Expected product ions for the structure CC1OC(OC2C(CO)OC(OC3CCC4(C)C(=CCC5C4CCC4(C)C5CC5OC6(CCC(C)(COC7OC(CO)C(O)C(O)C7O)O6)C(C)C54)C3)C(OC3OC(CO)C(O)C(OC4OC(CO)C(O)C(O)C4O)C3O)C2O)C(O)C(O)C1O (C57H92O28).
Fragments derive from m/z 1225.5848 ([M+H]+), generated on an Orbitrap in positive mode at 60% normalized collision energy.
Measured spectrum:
m/z | 85.028 | 133.101 | 157.101 | 159.117 | 253.195
Int. | 50 | 52 | 67 | 43 | 100
assignment | C4H5O2+ | - | - | - | -
